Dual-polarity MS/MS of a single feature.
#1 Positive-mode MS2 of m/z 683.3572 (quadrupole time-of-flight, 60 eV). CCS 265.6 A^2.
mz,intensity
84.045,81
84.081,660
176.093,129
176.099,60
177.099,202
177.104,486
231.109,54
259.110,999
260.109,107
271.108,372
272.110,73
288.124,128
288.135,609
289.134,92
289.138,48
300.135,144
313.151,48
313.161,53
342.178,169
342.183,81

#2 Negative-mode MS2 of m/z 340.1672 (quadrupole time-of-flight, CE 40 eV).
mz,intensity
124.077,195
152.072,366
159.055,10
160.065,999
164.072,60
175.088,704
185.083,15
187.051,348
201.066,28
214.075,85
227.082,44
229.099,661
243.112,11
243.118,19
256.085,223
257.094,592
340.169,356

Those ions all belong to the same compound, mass 341.1750 from 683.3572 as [2M+H]+; 341.1745 from 340.1672 as [M-H]-.
Question: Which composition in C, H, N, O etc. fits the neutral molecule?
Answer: C19H23N3O3
Question: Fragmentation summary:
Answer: from the [2M+H]+ precursor, 288.135 C15H18N3O3+; 271.108 C15H15N2O3+; 259.110 C14H15N2O3+; 177.104 C10H13N2O+; 84.081 C5H10N+
Question: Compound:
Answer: 1-(cyclopropylmethyl)-N-(1-methyl-2-oxo-1,2,3,4-tetrahydroquinolin-6-yl)-5-oxopyrrolidine-3-carboxamide
Question: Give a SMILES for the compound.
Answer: CN1C(=O)CCc2cc(NC(=O)C3CC(=O)N(CC4CC4)C3)ccc21
